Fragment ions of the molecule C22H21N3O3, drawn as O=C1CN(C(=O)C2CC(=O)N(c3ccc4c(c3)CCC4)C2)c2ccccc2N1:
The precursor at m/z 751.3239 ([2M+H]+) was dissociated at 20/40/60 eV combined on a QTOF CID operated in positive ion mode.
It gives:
146.0971:616[C10H12N+] 228.1027:49[C14H14NO2+] 231.0772:55[C12H11N2O3+] 376.1662:999[C22H22N3O3+]
